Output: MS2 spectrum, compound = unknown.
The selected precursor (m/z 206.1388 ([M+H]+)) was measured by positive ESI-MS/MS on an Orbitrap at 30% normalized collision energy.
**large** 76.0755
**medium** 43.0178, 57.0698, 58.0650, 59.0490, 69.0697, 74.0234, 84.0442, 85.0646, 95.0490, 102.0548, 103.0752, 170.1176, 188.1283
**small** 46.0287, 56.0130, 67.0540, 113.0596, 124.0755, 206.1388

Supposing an [M+H]+ ion, M works out to 206.1388 - 1.0073 = 205.1315 Da.
The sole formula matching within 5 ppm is C9H19NO4, at +0.6 ppm with RDBE 1.
Fragment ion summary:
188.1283 C9H18NO3+, loss of water (H2O)
170.1176 C9H16NO2+, loss of two waters (H4O2)
102.0548 C4H8NO2+, loss of C5H12O2
95.0490 C6H7O+, loss of C3H13NO3
85.0646 C5H9O+, loss of C4H11NO3
76.0755 C3H10NO+, loss of C6H10O3
74.0234 C2H4NO2+, loss of C7H16O2
59.0490 C3H7O+, loss of C6H13NO3
58.0650 C3H8N+, loss of C6H12O4
Answer: C9H19NO4, CC(C)(CO)C(O)C(=O)NCCCO
Molecule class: Fatty amides
